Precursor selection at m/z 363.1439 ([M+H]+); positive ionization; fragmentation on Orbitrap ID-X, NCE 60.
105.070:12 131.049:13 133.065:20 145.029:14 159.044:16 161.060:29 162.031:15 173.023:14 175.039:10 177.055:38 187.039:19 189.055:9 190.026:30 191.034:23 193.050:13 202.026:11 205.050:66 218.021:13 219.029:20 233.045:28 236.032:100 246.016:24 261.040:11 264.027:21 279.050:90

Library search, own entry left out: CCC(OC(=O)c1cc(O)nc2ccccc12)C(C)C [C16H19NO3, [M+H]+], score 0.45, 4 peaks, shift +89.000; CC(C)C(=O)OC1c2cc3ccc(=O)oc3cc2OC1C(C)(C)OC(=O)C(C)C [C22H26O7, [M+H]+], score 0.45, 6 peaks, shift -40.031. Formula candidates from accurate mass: C15H27ClN4S2 (+0.2 ppm), C19H22O7 (+0.2 ppm), C10H16F2N10O3 (-2.4 ppm); 50 CHNOPSFCl formulas within 5 ppm. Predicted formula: C19H22O7. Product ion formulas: 279.050 C13H11O7+, 246.016 C12H6O6+, 236.032 C11H8O6+, 233.045 C12H9O5+, 205.050 C11H9O4+, 190.026 C10H6O4+, 177.055 C10H9O3+, 161.060 C10H9O2+. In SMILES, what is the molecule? c1(O)c(O)c(OC)cc2cc(C(=O)OCCCCCC)cc(=O)c(O)c12. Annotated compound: CU-CPT22.
